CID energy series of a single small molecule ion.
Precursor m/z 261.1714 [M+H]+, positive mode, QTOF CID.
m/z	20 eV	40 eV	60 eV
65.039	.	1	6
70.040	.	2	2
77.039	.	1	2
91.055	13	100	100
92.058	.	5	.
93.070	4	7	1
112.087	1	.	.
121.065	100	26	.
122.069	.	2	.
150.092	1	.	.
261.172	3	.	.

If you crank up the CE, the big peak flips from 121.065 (C8H9O+) to 91.055 (C7H7+).
1. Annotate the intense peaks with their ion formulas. 121.065 C8H9O+; 91.055 C7H7+
2. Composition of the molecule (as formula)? C14H20N4O
3. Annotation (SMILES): COc1ccccc1CNCc1ncnn1C(C)C
